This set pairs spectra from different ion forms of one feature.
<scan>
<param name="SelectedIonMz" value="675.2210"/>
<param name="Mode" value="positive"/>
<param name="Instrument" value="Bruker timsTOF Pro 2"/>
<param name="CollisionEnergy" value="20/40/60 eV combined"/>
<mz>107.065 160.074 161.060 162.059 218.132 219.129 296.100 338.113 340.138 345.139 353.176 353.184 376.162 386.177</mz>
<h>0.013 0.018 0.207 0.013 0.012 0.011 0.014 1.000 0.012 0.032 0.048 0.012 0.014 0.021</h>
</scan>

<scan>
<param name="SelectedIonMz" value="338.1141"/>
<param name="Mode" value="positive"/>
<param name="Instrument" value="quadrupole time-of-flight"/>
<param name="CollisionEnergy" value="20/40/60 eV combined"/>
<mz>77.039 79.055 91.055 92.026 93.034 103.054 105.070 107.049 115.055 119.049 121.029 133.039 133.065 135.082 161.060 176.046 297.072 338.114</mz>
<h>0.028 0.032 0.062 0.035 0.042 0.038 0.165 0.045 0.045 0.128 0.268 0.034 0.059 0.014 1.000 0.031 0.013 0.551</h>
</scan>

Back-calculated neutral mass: 337.1069 from 675.2210 as [2M+H]+, 337.1068 from 338.1141 as [M+H]+.
{"formula": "C18H15N3O4", "fragments": "from the [2M+H]+ precursor, 338.113 C18H16N3O4+, 161.060 C10H9O2+", "name": "N-[4-(5-oxo-4,5-dihydro-1,2,4-oxadiazol-3-yl)phenyl]-4-(prop-2-en-1-yloxy)benzamide", "smiles": "C=CCOc1ccc(C(=O)Nc2ccc(-c3noc(=O)[nH]3)cc2)cc1"}
